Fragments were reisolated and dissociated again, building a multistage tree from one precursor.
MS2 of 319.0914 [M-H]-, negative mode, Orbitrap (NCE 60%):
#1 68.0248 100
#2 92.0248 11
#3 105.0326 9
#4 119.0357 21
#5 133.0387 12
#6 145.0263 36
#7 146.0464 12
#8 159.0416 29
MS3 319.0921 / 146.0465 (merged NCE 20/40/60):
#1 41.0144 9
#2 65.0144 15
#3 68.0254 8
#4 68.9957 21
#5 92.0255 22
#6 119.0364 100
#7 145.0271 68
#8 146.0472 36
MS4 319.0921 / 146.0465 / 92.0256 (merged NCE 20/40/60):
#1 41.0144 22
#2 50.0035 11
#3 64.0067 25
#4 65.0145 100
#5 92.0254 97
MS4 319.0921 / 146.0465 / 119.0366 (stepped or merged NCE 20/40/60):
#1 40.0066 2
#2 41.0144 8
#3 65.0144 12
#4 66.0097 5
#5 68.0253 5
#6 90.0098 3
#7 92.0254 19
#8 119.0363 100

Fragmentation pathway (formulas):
C14H10F3N6-, minus C8H6F3N gives C6H4N5-, minus C2H2N2 gives C4H2N3-
C14H10F3N6-, minus C8H6F3N gives C6H4N5-, minus CHN gives C5H3N4-
{"formula": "C14H11F3N6", "smiles": "FC(F)(F)c1cccc(CNc2cc(-n3cncn3)ncn2)c1"}
